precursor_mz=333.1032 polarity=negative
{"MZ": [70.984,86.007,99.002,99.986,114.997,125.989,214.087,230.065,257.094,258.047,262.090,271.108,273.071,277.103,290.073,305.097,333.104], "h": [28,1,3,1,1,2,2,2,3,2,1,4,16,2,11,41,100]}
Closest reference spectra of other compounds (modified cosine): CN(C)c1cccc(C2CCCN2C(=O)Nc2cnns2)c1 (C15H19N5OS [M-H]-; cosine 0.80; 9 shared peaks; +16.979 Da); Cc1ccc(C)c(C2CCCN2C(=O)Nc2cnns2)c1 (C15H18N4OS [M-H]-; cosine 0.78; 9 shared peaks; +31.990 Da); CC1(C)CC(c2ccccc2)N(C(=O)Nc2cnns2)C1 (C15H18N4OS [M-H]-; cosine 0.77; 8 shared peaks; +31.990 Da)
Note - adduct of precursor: [M-H]-
Proposed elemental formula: C15H18N4O3S
What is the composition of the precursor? C15H17N4O3S-
Unsaturation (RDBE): 9
Does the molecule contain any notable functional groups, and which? methoxy; urea; benzene ring; pyrrolidine
Identify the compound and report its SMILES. COc1ccc(C2CCCN2C(=O)Nc2cnns2)c(OC)c1
Which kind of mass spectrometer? Bruker timsTOF Pro 2
Energy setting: 20 eV
Collision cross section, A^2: 183.6
